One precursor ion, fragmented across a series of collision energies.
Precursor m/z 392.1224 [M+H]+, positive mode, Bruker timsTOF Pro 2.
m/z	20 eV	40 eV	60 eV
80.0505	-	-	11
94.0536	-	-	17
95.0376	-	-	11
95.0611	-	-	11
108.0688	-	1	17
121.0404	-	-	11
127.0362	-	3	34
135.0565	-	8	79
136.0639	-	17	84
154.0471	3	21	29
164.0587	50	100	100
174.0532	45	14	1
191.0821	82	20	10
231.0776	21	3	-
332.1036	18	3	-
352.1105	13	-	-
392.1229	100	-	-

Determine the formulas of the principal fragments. 352.1105 C19H15FN3O3+, 332.1036 C19H14N3O3+, 231.0776 C12H11N2O3+, 174.0532 C8H7F3N+
Best-fit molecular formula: C19H16F3N3O3
Canonical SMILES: O=C1COc2cc(NC3CCN(c4ccccc4C(F)(F)F)C3=O)ccc2N1
